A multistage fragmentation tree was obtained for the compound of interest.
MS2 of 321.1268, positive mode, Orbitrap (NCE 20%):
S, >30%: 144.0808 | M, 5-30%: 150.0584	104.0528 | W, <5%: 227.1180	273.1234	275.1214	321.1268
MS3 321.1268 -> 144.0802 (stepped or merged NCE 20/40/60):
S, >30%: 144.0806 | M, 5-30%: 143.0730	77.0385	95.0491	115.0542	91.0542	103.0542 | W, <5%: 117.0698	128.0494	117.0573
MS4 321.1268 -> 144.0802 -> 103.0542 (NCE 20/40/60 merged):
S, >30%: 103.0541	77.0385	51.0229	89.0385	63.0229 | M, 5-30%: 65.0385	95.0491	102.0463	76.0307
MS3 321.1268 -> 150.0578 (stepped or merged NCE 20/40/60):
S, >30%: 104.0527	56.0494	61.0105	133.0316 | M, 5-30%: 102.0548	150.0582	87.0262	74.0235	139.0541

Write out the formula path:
C16H21N2O3S+ -(C6H11NO3S)-> C10H10N+ -(C2H3N)-> C8H7+
C16H21N2O3S+ -(C11H9NO)-> C5H12NO2S+
adduct	[M+H]+
formula	C16H20N2O3S
class	Organic acids and derivatives > Carboxylic acids and derivatives
smiles	CSCCC(NC(=O)Cc1c(C)[nH]c2ccccc12)C(=O)O
